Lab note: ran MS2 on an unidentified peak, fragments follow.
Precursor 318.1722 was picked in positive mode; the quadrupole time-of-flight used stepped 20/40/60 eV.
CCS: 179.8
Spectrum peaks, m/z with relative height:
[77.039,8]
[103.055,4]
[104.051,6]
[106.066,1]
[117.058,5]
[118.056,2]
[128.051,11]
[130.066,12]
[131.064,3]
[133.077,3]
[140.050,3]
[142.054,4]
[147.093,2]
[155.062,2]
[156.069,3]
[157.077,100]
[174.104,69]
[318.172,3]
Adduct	[M+H]+
Neutral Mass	317.1640
Precursor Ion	C19H20N5+
Formula	C19H19N5
Rdbe	13
Groups	aniline nitrogen, nitrile, benzene ring, pyridine, pyrazole
Smiles	Cc1cc(C)c(C#N)c(N(C)Cc2cnn(-c3ccccc3)c2)n1
Name	4,6-dimethyl-2-{methyl[(1-phenyl-1H-pyrazol-4-yl)methyl]amino}pyridine-3-carbonitrile
